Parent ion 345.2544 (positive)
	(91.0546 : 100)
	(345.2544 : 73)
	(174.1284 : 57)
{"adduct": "[M+H]+", "neutral_mass": "344.2464", "candidate_formulas": "C21H32N2O2 (+2.2 ppm), C16H32F4N2O (+5.9 ppm), C18H36N2O2S (-7.6 ppm), C16H30F2N6 (-8.4 ppm); 15 CHNOPSFCl formulas within 10 ppm", "formula": "C21H32N2O2", "fragments": "174.1284 C12H16N+, 91.0546 C7H7+", "diagnostic_ions": "91.0546 = benzyl/tropylium", "rdbe": "7", "smiles": "CCCN(C(=O)C1CCOCC1)C1CCCN(Cc2ccccc2)C1", "instrument": "Bruker timsTOF Pro 2", "collision_energy": "20/40/60 eV combined", "ccs": "193.3"}
